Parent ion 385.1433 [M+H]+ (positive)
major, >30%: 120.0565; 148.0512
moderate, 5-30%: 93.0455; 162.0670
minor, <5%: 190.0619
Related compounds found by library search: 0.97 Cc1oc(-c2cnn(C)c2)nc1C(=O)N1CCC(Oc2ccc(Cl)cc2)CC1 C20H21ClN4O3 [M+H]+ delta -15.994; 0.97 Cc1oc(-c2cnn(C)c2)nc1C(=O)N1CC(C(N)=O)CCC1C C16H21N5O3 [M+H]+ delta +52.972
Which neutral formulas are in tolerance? C20H21ClN4O2 (+1.9 ppm), C21H16N6O2 (+6.6 ppm), C13H26ClFN6S2 (+7.1 ppm), C21H24N2OS2 (+7.9 ppm), C10H24ClF3N6O2S (+9.9 ppm); 128 CHNOPSFCl formulas within 10 ppm
Predicted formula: C20H21ClN4O2
rdbe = 12
Candidate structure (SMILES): Cc1oc(-c2cnn(C)c2)nc1C(=O)N1CCC(c2ccc(Cl)cc2)CC1
Instrument: Bruker timsTOF Pro 2
Collision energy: 60 eV
Collision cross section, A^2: 201.0
